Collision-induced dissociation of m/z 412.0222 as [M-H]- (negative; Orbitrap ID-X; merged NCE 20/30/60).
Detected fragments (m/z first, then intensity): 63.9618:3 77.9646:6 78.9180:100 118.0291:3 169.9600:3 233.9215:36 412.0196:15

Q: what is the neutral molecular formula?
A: C17H20BrNO4S
Q: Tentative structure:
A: Cc1ccc(C(CNS(=O)(=O)c2ccccc2Br)OCCO)cc1
